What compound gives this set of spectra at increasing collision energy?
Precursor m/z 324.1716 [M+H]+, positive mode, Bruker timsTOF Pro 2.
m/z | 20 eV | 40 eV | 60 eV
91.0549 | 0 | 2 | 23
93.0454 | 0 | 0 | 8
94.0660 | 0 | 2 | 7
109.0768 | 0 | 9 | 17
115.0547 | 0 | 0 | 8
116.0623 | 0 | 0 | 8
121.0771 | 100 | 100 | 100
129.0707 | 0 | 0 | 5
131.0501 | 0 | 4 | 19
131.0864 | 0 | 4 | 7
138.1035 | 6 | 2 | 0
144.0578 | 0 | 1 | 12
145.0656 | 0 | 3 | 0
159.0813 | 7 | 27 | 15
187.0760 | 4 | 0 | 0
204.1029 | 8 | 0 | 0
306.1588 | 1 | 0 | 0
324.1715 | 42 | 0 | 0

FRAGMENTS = 159.0813 C11H11O+; 144.0578 C8H6N3+; 131.0501 C9H7O+; 121.0771 C7H9N2+; 109.0768 C6H9N2+; 91.0549 C7H7+
FORMULA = C19H21N3O2
SMILES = CCc1oc2ccccc2c1CC(=O)NCCc1ncc(C)cn1
NAME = 2-(2-ethyl-1-benzofuran-3-yl)-N-[2-(5-methylpyrimidin-2-yl)ethyl]acetamide
